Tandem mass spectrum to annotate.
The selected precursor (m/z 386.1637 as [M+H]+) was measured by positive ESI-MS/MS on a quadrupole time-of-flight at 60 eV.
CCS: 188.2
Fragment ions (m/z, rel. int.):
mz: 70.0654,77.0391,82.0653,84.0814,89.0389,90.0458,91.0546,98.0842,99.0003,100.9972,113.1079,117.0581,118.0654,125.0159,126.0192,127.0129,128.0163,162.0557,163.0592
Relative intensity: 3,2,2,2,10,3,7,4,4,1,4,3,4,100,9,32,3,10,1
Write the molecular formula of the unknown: C21H24ClN3O2
Propose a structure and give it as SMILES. O=c1oc2ccccc2n1CCN1CCCN(Cc2ccc(Cl)cc2)CC1
